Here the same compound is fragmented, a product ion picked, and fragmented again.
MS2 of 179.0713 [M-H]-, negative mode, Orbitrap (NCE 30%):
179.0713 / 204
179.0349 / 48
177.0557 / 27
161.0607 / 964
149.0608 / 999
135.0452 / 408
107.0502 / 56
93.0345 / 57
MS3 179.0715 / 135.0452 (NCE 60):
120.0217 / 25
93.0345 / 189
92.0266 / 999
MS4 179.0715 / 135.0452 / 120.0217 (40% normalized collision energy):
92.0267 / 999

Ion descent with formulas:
C10H11O3-, minus C2H4O gives C8H7O2-, minus CH3 gives C7H4O2-
1. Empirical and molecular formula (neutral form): C10H12O3
2. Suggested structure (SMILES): CC(=O)c1ccc(O)c(CCO)c1
